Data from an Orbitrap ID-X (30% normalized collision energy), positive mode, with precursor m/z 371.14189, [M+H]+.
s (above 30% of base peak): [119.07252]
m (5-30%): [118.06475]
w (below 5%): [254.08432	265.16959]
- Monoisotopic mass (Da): 370.1351
- Which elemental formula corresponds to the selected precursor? C20H23N2O3S+
- Label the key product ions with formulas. 119.07252 C8H9N+, 118.06475 C8H8N+
- What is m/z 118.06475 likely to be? C8H8N+
- Loss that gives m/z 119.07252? C12H14NO3S
- Anyone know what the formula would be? C20H22N2O3S
- Total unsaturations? 11
- Structural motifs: amide; aniline nitrogen; sulfonamide; benzene ring
- SMILES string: CC(=O)N1CCc2ccc(S(=O)(=O)N3CCc4ccccc43)cc2CC1
